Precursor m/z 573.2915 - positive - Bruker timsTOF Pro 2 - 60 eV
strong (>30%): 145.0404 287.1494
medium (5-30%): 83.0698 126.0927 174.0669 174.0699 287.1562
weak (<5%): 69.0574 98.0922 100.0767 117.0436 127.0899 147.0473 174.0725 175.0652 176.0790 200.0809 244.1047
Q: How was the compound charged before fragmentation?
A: [2M+H]+
Q: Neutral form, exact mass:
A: 286.1430
Q: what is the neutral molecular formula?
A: C15H18N4O2
Q: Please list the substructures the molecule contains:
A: amide, tertiary amine, benzene ring, morpholine, imidazole
Q: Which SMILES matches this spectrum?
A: O=C(c1ccc2[nH]cnc2c1)N1CC(N2CCOCC2)C1
